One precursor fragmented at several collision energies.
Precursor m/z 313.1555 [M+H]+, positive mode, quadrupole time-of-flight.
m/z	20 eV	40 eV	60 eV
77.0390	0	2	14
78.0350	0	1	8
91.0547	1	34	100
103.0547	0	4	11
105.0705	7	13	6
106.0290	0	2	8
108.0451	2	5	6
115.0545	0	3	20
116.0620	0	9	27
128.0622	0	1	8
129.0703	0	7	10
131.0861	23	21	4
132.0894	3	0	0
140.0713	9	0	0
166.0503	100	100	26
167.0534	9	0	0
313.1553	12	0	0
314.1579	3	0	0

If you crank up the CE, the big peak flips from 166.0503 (C8H8NO3+) to 91.0547 (C7H7+).
Major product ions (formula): 166.0503 C8H8NO3+, 131.0861 C10H11+, 129.0703 C10H9+, 116.0620 C9H8+, 115.0545 C9H7+, 105.0705 C8H9+, 103.0547 C8H7+, 91.0547 C7H7+
Provide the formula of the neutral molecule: C18H20N2O3
Resolved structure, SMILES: COC(=O)c1ccc(C(=O)NC2CCC2c2ccccc2)n1C
